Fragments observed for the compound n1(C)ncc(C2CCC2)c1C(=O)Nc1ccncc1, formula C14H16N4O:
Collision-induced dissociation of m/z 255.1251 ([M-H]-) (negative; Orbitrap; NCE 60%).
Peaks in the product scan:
dominant (>30%): 80.050
intermediate (5-30%): 65.027 108.082
minor (<5%): 41.998 64.019 107.061
